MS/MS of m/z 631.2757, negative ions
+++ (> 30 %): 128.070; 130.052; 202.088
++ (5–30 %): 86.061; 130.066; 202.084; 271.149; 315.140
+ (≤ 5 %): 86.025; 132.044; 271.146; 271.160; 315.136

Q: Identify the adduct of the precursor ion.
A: [2M-H]-
Q: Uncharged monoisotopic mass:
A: 316.1423
Q: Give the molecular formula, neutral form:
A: C17H20N2O4
Q: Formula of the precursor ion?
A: C34H39N4O8-
Q: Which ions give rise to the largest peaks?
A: 130.066 C9H8N-, 130.052 C5H8NO3-, 128.070 C6H10NO2-, 86.061 C4H8NO-, 86.025 C3H4NO2-
Q: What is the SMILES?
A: Cc1cccc2c(CCC(=O)N3CCOCC3C(=O)O)c[nH]c12
Q: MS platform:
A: Bruker timsTOF Pro 2
Q: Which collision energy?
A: 60 eV
Q: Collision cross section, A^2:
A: 235.7
